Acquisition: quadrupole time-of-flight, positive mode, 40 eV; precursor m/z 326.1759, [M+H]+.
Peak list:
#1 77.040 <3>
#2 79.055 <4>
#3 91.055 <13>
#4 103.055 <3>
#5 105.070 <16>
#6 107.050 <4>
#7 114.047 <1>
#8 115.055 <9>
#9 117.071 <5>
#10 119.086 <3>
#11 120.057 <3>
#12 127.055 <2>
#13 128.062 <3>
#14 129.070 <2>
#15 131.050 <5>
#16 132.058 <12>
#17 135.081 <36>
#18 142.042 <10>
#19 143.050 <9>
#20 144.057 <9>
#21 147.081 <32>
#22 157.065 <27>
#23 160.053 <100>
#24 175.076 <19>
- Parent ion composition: C20H24NO3+
- What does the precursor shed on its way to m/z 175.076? C9H13NO
- Indicative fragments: 91.055 = benzyl/tropylium
- Give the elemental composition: C20H23NO3
- Structure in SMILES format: C(=O)(NCCc1ccccc1OC)C1CC1c1ccc(OC)cc1
